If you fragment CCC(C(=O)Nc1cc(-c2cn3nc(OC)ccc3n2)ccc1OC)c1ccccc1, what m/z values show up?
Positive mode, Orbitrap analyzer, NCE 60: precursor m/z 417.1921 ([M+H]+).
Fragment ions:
91.0538 | 100 "C7H7+"; 119.0851 | 5 "C9H11+"; 255.0871 | 2 "C13H11N4O2+"; 256.0956 | 37; 271.1194 | 13 "C14H15N4O2+"
283.0832 | 5 "C14H11N4O3+"
